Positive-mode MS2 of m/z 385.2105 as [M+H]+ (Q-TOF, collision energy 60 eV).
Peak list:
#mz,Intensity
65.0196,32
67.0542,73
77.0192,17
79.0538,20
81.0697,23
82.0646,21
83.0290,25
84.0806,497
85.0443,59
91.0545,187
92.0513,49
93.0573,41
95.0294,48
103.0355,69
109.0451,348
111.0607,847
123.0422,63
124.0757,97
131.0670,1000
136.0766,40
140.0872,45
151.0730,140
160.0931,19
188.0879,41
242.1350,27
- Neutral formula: C20H27F3N2O2
- Label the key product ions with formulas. 151.0730 C7H10F3+, 131.0670 C7H9F2+, 124.0757 C7H10NO+, 111.0607 C7H8F+, 109.0451 C7H6F+, 91.0545 C7H7+, 84.0806 C5H10N+, 67.0542 C5H7+
- Which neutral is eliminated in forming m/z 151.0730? C13H18N2O2
- Name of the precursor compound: rac-N-(3-methoxyphenyl)-1-[(1R,2R)-2-(trifluoromethyl)cyclohexanecarbonyl]piperidin-4-amine
- Any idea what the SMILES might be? COc1cccc(NC2CCN(C(=O)C3CCCCC3C(F)(F)F)CC2)c1
